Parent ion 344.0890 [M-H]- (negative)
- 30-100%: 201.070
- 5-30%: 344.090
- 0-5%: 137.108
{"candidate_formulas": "C14H17F2N3O3S (+1.2 ppm), C13H19ClF3NO4 (+2.3 ppm), C13H16FN3O7 (-2.8 ppm); 83 CHNOPSFCl formulas within 10 ppm", "formula": "C14H17F2N3O3S", "name": "N-(2,4-difluoro-6-hydroxyphenyl)-3,5-dimethyl-1-(propan-2-yl)-1H-pyrazole-4-sulfonamide", "smiles": "Cc1nn(C(C)C)c(C)c1S(=O)(=O)Nc1c(O)cc(F)cc1F", "instrument": "Bruker timsTOF Pro 2", "collision_energy": "20 eV", "ccs": "169.2"}
